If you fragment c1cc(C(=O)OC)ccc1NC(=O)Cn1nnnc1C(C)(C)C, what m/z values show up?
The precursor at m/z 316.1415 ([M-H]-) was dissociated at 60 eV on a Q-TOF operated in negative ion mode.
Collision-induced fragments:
mz=90.047 int=18 = C7H6-
mz=91.042 int=56 = C6H5N-
mz=97.076 int=100
mz=99.081 int=49
mz=115.043 int=19 = C8H5N-
mz=116.038 int=17
mz=125.083 int=66 = C5H9N4-
mz=135.033 int=14
